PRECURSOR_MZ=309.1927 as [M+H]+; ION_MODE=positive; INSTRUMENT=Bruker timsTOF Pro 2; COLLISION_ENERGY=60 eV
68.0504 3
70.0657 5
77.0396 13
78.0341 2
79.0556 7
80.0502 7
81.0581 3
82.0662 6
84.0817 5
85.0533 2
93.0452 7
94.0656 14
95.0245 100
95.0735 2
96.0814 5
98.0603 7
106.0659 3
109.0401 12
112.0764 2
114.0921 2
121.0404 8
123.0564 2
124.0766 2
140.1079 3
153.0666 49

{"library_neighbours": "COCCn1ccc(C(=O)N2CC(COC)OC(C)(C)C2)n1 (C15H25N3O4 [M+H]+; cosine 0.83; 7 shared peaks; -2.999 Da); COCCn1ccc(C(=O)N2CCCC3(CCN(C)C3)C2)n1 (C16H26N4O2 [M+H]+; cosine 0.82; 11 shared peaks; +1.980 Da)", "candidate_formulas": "C15H24N4O3 (+1.9 ppm), C13H29N2O4P (-3.5 ppm), C10H25ClN8O (+4.7 ppm), C10H22F2N8O (-9.9 ppm); 15 CHNOPSFCl formulas within 10 ppm", "formula": "C15H24N4O3", "rdbe": "6", "smiles": "n1c(C(=O)NCC2CN(C3CC3)CCO2)ccn1CCOC"}
